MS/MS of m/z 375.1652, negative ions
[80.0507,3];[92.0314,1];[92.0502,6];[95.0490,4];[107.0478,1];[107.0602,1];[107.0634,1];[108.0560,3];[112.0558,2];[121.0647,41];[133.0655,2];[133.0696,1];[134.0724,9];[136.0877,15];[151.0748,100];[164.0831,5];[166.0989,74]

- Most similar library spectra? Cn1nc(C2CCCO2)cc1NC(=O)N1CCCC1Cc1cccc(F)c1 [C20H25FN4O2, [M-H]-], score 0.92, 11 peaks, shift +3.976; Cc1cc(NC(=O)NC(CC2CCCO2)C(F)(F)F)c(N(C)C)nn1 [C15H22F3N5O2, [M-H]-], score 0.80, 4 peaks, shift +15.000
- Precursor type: [M-H]-
- What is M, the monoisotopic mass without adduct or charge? 376.1722
- Molecular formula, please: C16H23F3N4O3
- Annotate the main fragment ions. 166.0989 C8H12N3O-, 151.0748 C7H10F3-, 136.0877 C7H10N3-, 134.0724 C7H8N3-, 92.0502 C6H6N-
- Rings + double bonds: 6
- Structure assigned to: 3-[1-methyl-3-(oxolan-2-yl)-1H-pyrazol-5-yl]-1-[1,1,1-trifluoro-3-(oxolan-2-yl)propan-2-yl]urea
- Proposed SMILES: Cn1nc(C2CCCO2)cc1NC(=O)NC(CC1CCCO1)C(F)(F)F
- Instrument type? Bruker timsTOF Pro 2
- Which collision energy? 60 eV
- CCS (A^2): 190.8
